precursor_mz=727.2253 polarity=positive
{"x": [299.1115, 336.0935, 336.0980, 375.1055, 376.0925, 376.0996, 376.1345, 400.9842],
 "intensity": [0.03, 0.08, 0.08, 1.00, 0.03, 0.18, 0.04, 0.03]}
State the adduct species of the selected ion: [2M+Na]+
Assigned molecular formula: C18H16N4O4
Fragment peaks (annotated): 336.0980 C18H14N3O4+
Structural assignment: COc1cc(NC(=O)c2cnc3ccccc3n2)c(C(N)=O)cc1OC
Which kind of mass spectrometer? Bruker timsTOF Pro 2
CE: 60 eV
Collision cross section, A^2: 255.8
